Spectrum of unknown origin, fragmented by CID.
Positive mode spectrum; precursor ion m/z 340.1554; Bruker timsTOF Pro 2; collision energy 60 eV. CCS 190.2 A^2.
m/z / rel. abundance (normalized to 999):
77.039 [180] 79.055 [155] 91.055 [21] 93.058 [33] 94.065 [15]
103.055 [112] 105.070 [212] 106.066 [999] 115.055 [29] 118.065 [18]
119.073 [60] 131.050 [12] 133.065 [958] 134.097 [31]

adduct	[M+H]+
formula	C20H21NO4
smiles	CC(Cc1ccc(NC(=O)Cc2ccc3c(c2)CCO3)cc1)C(=O)O
